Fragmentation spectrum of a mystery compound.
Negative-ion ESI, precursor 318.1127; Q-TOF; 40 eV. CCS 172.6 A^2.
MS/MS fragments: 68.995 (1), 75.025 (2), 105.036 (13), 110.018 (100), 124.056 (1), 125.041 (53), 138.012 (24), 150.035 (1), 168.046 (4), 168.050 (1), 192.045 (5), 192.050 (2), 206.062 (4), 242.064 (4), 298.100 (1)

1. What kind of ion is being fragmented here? [M-H]-
2. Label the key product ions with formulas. 206.062 C11H9FNO2-, 138.012 C7H3FO2-, 125.041 C7H6FO-
3. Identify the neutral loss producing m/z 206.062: C4H7F3
4. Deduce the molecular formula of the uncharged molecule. C15H17F4NO2
5. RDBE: 6
6. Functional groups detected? amide, methoxy, benzene ring, trifluoromethyl, aryl fluoride
7. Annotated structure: COc1ccc(C(=O)NC2CCCC(C(F)(F)F)C2)cc1F
